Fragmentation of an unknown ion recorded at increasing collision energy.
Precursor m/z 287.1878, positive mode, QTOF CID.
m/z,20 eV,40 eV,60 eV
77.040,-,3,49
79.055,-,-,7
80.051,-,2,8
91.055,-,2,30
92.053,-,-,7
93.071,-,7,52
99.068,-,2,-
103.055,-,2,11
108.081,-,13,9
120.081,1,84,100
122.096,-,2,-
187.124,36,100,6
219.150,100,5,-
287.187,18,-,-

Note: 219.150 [C13H19N2O+] is the top peak at low CE, replaced by 120.081 [C8H10N+] once the energy is high.
- Adduct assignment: [M+H]+
- Top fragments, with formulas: 219.150 C13H19N2O+, 187.124 C12H15N2+, 120.081 C8H10N+, 108.081 C7H10N+, 103.055 C8H7+, 91.055 C7H7+, 77.040 C6H5+
- Top-ranked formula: C16H22N4O
- Identify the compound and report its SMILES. COC1CC(c2ncc[nH]2)N(Cc2cc(C)cc(C)n2)C1
